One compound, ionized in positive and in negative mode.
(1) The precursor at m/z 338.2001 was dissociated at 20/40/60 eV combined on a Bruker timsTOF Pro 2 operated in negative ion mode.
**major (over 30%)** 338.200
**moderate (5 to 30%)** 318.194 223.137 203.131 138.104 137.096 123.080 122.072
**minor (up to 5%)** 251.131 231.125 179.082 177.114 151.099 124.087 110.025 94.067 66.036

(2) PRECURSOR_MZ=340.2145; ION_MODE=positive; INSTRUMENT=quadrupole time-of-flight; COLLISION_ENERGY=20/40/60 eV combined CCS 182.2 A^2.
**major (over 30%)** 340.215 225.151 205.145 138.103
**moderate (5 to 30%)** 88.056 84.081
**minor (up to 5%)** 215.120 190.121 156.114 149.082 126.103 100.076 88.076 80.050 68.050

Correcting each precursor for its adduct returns 339.2074 from 338.2001 as [M-H]-, 339.2072 from 340.2145 as [M+H]+.
{"formula": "C16H26FN5O2", "fragments": "from the [M-H]- precursor, 318.194 C16H24N5O2-, 223.137 C11H16FN4-, 203.131 C11H15N4-, 138.104 C7H12N3-, 122.072 C6H8N3-", "smiles": "CC(C)(C)c1nc(CN2CC(F)CC2C(=O)N2CCOCC2)n[nH]1"}
